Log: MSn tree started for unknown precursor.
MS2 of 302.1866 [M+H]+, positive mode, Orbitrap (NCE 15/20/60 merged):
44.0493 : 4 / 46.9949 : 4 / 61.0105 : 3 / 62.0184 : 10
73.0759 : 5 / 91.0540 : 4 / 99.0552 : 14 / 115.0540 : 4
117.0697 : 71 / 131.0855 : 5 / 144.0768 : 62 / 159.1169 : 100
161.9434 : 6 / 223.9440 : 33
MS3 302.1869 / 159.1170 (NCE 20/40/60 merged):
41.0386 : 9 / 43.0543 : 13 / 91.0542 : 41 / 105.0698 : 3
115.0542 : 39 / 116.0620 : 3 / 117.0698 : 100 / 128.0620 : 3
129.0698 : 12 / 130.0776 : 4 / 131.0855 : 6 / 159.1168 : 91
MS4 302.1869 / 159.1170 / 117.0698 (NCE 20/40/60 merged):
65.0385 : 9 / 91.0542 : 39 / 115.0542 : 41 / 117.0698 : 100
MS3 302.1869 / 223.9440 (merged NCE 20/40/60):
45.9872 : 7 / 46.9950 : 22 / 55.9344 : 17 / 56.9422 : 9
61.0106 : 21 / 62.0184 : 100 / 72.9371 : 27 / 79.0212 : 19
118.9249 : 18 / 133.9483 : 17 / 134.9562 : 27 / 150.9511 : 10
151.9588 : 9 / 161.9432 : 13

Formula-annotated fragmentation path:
C17H24N3O2+, minus C5H9N3O2 gives C12H15+, minus C3H6 gives C9H9+
Question: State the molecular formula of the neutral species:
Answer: C17H23N3O2
Question: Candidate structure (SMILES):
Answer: CC1(C)CCC(NC(=O)N2CCNC(=O)C2)c2ccccc21
